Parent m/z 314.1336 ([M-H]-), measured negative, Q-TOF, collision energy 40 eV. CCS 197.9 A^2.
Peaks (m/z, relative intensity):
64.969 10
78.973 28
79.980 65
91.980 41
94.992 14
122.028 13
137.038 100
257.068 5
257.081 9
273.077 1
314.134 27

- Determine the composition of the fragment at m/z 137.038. C3H9N2O2S-
- What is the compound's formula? C14H22FN3O2S
- Annotated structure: CCCNS(=O)(=O)NCC1CCN(c2ccc(F)cc2)C1
- Which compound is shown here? ({[1-(4-fluorophenyl)pyrrolidin-3-yl]methyl}sulfamoyl)(propyl)amine
